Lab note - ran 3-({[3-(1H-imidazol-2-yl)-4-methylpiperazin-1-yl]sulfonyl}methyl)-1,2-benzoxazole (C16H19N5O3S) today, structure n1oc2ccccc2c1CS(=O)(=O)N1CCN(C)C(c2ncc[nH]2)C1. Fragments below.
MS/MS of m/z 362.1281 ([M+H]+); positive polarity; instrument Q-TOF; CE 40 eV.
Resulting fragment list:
m/z 69.0452 (I 162) C3H5N2+; m/z 83.0607 (I 42) C4H7N2+; m/z 97.0769 (I 56) C5H9N2+; m/z 98.0847 (I 1000) C5H10N2+; m/z 111.0928 (I 29); m/z 146.0608 (I 26); m/z 230.1296 (I 25)
